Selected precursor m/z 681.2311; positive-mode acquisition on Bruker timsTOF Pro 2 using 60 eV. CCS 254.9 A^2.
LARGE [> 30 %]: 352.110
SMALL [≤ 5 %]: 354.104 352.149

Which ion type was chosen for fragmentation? [2M+Na]+. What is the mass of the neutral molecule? 329.1198. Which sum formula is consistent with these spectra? C17H19N3O2S. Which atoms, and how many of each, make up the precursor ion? C34H38N6NaO4S2+.
